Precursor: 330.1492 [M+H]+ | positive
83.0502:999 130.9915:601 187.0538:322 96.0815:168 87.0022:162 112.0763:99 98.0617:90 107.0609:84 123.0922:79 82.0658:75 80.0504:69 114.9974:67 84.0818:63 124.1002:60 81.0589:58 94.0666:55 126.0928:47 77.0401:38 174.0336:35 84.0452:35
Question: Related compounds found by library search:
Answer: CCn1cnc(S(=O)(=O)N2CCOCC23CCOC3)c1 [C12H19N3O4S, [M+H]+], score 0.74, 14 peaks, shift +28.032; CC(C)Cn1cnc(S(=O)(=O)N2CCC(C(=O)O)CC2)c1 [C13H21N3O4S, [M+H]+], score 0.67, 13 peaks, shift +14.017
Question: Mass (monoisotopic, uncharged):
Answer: 329.1409
Question: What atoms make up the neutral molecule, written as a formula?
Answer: C14H23N3O4S
Question: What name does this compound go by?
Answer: 6-{[1-(2-methylpropyl)-1H-imidazol-4-yl]sulfonyl}-2,9-dioxa-6-azaspiro[4.5]decane
Question: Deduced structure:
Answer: CC(C)Cn1cnc(S(=O)(=O)N2CCOCC23CCOC3)c1
Question: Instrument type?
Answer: Bruker timsTOF Pro 2
Question: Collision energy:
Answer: 60 eV
Question: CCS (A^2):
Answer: 174.0
